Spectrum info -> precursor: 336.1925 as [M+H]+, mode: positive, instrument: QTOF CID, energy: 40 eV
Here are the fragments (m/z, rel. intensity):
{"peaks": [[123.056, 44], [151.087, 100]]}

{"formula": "C17H25N3O4", "smiles": "CCn1nc(C)c(C(=O)NCC2CCC3(CC(C(=O)O)C3)O2)c1C", "name": "6-{[(1-ethyl-3,5-dimethyl-1H-pyrazol-4-yl)formamido]methyl}-5-oxaspiro[3.4]octane-2-carboxylic acid"}
